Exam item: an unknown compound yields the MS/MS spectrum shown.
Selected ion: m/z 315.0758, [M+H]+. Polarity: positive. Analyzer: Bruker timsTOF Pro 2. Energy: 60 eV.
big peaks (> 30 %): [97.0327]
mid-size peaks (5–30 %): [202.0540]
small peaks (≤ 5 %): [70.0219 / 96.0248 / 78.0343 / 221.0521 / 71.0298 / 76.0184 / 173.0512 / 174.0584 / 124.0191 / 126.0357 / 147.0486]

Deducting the [M+H]+ adduct from the precursor gives 315.0758 - 1.0073 = 314.0685 Da.
Filtering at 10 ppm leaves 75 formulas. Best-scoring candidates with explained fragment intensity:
C7H10F4N8S 0.0 ppm, 100%
C9H8F2N8O3 -0.7 ppm, 100%
C17H12F2N2S -1.3 ppm, 100%
C14H10F4N2O2 +2.2 ppm, 100%
No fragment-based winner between C14H10F4N2O2 and C7H10F4N8S; C14H10F4N2O2 is assigned (+2.2 ppm, RDBE 9).
Identify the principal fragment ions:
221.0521 C11H7F2N2O+, loss of C3H4F2O
202.0540 C11H7FN2O+, loss of C3H4F3O
97.0327 C5H4FN+, loss of C9H7F3NO2
96.0248 C5H3FN+, loss of C9H8F3NO2
78.0343 C5H4N+, loss of C9H7F4NO2
Solution: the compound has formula C14H10F4N2O2 and SMILES O=C(Nc1ccc(F)cc1OCC(F)F)c1ccncc1F.
